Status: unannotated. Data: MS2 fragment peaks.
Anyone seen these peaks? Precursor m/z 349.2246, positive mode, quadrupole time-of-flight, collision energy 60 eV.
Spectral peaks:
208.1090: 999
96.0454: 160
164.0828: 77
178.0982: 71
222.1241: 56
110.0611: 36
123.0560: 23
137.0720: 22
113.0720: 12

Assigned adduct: [M+H]+. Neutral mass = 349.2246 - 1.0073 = 348.2173 Da.
Candidate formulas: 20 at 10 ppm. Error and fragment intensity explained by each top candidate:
C15H29FN4O4 +0.1 ppm, 96%
C16H33N2O4P -1.4 ppm, 98%
C18H28N4O3 +3.4 ppm, 100%
Going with C18H28N4O3 here - most fragments fit it, +3.4 ppm off, RDBE 7.
The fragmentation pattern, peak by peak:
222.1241 C11H16N3O2+, loss of C7H13NO
208.1090 C10H14N3O2+, loss of C8H15NO
178.0982 C9H12N3O+, loss of C9H17NO2
164.0828 C8H10N3O+, loss of C10H19NO2
110.0611 C6H8NO+, loss of C12H21N3O2
96.0454 C5H6NO+, loss of C13H23N3O2
Which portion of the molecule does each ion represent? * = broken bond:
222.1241 *CCc1c(C)nc(N2CCOCC2)[nH]c1=O
208.1090 *Cc1c(C)nc(N2CCOCC2)[nH]c1=O
Matched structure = 5-[3-(2,2-dimethylpyrrolidin-1-yl)-3-oxopropyl]-6-methyl-2-(morpholin-4-yl)-3,4-dihydropyrimidin-4-one, C18H28N4O3, Cc1nc(N2CCOCC2)[nH]c(=O)c1CCC(=O)N1CCCC1(C)C
